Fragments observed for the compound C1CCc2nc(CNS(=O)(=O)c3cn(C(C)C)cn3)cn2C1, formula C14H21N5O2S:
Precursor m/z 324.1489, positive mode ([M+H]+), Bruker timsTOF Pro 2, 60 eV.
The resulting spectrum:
        mass/charge  Relative intensity
---------------------------------------
            80.0497                0.03
            81.0445                0.02
            82.0654                0.02
            91.0544                0.03
            93.0574                0.04
            94.0527                0.12
            94.0649                0.02
           107.0606                0.11
           108.0809                0.06
           118.0652                0.05
           119.0626                0.04
           120.0684                0.13
           133.0763                0.03
           135.0920                1.00
Collision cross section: 177.5
